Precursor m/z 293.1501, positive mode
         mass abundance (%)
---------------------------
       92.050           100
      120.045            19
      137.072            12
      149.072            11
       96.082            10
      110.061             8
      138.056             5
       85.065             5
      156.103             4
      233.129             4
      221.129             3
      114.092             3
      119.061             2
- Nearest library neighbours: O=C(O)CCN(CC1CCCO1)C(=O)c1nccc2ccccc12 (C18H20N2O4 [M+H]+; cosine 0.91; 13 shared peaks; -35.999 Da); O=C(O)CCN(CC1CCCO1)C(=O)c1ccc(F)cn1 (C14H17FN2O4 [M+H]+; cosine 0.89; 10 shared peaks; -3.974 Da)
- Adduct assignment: [M+H]+
- Formula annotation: C15H20N2O4
- Report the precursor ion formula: C15H21N2O4+
- Identify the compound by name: 3-[1-(6-methylpyridin-2-yl)-N-[(oxolan-2-yl)methyl]formamido]propanoic acid
- Give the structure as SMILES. Cc1cccc(C(=O)N(CCC(=O)O)CC2CCCO2)n1
- Instrument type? Bruker timsTOF Pro 2
- CE: 40 eV
- Collision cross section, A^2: 164.7
